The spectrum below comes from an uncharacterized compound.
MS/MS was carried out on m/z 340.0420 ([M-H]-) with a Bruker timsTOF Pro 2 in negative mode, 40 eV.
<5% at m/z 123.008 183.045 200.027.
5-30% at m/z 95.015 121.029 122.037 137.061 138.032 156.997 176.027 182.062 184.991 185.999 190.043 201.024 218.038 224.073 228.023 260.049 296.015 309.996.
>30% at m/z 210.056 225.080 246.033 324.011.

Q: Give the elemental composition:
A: C15H16ClNO4S
Q: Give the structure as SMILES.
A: Clc1ccc(NS(=O)(=O)c2ccc(OC)c(OC)c2)c(C)c1
